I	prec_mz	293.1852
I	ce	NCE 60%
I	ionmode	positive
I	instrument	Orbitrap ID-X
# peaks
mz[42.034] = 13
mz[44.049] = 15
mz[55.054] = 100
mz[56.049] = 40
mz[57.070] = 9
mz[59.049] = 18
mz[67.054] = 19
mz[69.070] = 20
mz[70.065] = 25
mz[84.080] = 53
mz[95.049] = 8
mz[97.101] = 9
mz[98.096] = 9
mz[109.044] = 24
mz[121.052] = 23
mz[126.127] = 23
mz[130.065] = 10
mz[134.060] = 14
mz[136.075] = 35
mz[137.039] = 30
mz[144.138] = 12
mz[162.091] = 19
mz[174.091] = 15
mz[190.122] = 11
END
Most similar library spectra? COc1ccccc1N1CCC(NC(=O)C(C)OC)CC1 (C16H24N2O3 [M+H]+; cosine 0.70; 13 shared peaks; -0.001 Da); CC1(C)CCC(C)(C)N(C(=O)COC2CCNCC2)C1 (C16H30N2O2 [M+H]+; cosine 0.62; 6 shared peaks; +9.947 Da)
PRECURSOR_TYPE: [M+H]+
Assigned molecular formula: C16H24N2O3
Assign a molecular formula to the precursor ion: C16H25N2O3+
Write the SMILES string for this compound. CCC1(CO)CCN(C(=O)Nc2cccc(OC)c2)CC1
